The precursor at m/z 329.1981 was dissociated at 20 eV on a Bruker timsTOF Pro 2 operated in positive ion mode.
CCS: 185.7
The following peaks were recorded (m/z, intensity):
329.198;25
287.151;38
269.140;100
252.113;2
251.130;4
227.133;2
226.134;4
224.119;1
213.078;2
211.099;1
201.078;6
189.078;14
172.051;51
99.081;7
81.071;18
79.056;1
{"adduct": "[M+H]+", "neutral_mass": "328.1899", "fragments": "287.151 C15H19N4O2+, 269.140 C15H17N4O+, 189.078 C9H9N4O+, 172.051 C9H6N3O+, 81.071 C6H9+", "neutral_losses": "C3H6 (propene) to 287.151", "formula": "C18H24N4O2", "rdbe": "9", "name": "N-[2,2-dimethyl-3-(propan-2-yloxy)cyclobutyl]-2-phenyl-2H-1,2,3-triazole-4-carboxamide", "smiles": "CC(C)OC1CC(NC(=O)c2cnn(-c3ccccc3)n2)C1(C)C"}
